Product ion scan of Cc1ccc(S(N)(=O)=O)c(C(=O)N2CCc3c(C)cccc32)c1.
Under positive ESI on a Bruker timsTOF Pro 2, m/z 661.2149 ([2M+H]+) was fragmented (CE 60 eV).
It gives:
196.0776 411
198.0227 901 C8H8NO3S+
232.1124 49 C17H14N+
250.1231 999 C17H16NO+
CCS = 243.8
